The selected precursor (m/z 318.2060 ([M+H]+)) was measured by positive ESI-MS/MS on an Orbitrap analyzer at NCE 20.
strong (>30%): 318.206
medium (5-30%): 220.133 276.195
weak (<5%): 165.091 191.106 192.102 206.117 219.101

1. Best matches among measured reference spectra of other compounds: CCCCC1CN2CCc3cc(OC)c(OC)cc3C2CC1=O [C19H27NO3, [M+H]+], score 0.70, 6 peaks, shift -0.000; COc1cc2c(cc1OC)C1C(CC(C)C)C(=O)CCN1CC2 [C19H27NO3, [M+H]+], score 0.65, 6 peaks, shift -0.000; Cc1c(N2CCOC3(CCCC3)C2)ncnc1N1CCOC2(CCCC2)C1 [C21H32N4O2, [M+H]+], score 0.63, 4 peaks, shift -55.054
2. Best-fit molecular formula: C19H27NO3
3. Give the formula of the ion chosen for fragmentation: C19H28NO3+
4. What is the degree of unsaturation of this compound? 7
5. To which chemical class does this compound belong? Organoheterocyclic compounds / Tetrahydroisoquinolines
6. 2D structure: COc1cc2c(cc1OC)C1CC(=O)C(CC(C)C)CN1CC2
7. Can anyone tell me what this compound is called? Tetrabenazine
